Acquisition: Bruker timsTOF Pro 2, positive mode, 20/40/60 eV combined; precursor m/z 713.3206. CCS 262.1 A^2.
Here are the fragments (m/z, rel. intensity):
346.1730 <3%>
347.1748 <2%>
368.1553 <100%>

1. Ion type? [2M+Na]+
2. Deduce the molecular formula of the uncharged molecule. C19H21F2N3O
